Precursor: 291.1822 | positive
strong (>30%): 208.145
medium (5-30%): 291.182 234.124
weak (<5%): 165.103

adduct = [M+H]+
candidate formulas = C8H22N10S (-0.1 ppm), C12H23FN4O3 (-1.7 ppm), C15H22N4O2 (+2.2 ppm), C13H27N2O3P (-3.5 ppm), C15H30OS2 (+3.8 ppm); 6 CHNOPSFCl formulas within 5 ppm
formula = C15H22N4O2
fragments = 234.124 C12H16N3O2+; 208.145 C11H18N3O+
smiles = CCOc1cccc(N2CCN(C(=O)NC3CC3)CC2)n1
instrument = Orbitrap ID-X
collision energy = NCE 15%
